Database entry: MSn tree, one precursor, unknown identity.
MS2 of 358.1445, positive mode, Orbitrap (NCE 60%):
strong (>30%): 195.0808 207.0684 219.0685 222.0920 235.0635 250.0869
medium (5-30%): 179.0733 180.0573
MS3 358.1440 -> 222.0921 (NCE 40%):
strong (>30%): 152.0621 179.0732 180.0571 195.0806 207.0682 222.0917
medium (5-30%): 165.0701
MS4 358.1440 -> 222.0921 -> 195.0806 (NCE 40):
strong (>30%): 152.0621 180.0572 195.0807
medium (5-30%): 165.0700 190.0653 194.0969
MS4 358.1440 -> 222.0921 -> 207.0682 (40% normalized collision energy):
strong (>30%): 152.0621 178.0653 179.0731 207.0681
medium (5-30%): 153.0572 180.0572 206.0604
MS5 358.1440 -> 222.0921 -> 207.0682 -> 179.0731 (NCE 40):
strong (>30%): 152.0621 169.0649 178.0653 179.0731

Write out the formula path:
C23H20NO3+ -(C8H8O2)-> C15H12NO+ -(CHN)-> C14H11O+
C23H20NO3+ -(C8H8O2)-> C15H12NO+ -(CH3)-> C14H9NO+ -(CO)-> C13H9N+
ADDUCT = [M+H]+
FORMULA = C23H19NO3
CLASS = Benzene and substituted derivatives / Diphenylmethanes
SMILES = COc1ccc(C(=C2C(=O)Nc3ccccc32)c2ccc(OC)cc2)cc1
